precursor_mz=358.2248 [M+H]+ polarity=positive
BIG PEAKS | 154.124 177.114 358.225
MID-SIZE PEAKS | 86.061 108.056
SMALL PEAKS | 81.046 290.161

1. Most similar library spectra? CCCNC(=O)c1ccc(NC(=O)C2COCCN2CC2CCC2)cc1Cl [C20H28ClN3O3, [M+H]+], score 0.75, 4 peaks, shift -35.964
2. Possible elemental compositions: C19H27N5O2 (+2.9 ppm), C11H32ClN9S (-4.1 ppm), C14H27F4N5O (+6.6 ppm); 29 CHNOPSFCl formulas within 10 ppm
3. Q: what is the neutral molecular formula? C19H27N5O2
4. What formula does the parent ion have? C19H28N5O2+
5. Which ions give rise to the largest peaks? 177.114 C9H13N4+; 154.124 C9H16NO+; 86.061 C4H8NO+
6. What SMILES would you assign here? CC(C)c1nnc2ccc(NC(=O)C3COCCN3C3CCCC3)cn12
7. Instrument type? Bruker timsTOF Pro 2
8. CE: stepped 20/40/60 eV
9. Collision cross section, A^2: 193.4
